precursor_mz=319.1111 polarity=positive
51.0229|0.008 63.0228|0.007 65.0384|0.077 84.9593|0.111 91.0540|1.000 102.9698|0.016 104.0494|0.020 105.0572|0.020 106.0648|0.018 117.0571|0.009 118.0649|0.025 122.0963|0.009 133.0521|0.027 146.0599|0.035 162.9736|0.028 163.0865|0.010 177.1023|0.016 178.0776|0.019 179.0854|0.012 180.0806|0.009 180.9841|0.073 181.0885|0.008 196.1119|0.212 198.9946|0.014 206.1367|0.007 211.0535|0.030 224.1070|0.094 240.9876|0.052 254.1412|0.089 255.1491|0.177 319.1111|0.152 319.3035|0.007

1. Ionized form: [M+H]+
2. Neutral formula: C16H18N2O3S
3. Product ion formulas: 211.0535 C9H11N2O2S+; 146.0599 C9H8NO+; 91.0540 C7H7+
4. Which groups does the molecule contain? amide; aniline nitrogen; sulfonamide; benzene ring
5. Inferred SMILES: CNC(=O)Cc1ccc(NS(=O)(=O)Cc2ccccc2)cc1
6. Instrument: Orbitrap ID-X, MSn scans merged into one pseudo-MS2
7. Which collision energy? merged NCE 15/20/40/60
